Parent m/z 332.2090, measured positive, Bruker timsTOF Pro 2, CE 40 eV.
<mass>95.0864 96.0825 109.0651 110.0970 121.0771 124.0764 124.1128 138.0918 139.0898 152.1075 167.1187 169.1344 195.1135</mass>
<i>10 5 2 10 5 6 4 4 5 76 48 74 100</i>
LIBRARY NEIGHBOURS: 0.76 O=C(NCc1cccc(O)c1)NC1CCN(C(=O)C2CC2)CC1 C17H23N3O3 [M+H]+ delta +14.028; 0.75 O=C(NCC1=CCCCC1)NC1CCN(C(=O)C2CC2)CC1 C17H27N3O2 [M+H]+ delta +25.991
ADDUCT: [M+H]+
NEUTRAL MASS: 331.2008
CANDIDATE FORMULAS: C14H26FN5O3 (-0.7 ppm), C9H27ClFN9O (+1.8 ppm), C17H25N5O2 (+2.7 ppm), C12H26ClN9 (+5.3 ppm), C12H23F2N9 (-8.2 ppm); 16 CHNOPSFCl formulas within 10 ppm
FORMULA: C17H25N5O2
FRAGMENTS: 195.1135 C10H15N2O2+; 169.1344 C9H17N2O+; 152.1075 C9H14NO+
SMILES: CN1CCC2(CCN(C(=O)NC3CCc4[nH]ncc4C3)CC2)C1=O
